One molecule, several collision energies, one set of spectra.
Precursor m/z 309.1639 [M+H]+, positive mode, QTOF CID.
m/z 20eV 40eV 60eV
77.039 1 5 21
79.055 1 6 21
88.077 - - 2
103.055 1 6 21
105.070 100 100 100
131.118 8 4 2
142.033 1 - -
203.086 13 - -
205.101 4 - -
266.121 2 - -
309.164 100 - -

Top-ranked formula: C16H24N2O2S
Q: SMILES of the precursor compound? C1CN(CCO)CCN1C(=O)CSCc1ccc(C)cc1
